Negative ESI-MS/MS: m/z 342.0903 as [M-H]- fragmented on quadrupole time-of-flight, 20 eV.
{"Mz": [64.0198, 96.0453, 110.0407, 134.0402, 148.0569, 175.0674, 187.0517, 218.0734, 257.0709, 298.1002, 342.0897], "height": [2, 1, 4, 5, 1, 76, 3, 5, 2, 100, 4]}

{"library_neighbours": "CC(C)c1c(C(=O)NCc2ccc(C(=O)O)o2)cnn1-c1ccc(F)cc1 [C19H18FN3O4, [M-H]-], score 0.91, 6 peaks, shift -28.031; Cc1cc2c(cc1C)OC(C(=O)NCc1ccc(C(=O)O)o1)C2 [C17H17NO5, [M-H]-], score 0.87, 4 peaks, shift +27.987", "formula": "C17H14FN3O4", "rdbe": "12", "name": "5-({[1-(4-fluorophenyl)-5-methyl-1H-pyrazol-4-yl]formamido}methyl)furan-2-carboxylic acid", "smiles": "c1(C)c(C(=O)NCc2ccc(C(=O)O)o2)cnn1-c1ccc(F)cc1"}
